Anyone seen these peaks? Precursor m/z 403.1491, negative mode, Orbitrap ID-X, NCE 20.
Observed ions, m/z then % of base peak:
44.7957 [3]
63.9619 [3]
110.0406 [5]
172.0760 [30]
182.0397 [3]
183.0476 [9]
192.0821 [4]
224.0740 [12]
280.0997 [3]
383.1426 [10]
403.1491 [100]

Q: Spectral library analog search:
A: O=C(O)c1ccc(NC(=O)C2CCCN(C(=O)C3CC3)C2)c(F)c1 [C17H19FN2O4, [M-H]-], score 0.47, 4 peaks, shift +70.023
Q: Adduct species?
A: [M-H]-
Q: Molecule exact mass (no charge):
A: 404.1570
Q: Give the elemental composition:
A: C21H25FN2O3S
Q: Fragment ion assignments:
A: 383.1426 C21H23N2O3S-, 224.0740 C11H14NO2S-, 183.0476 C9H11O2S-, 172.0760 C11H10NO-, 110.0406 C6H5FN-, 63.9619 O2S-
Q: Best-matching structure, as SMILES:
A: Cc1cc(C)c(S(=O)(=O)N2CCCC(C(=O)Nc3ccccc3F)C2)c(C)c1
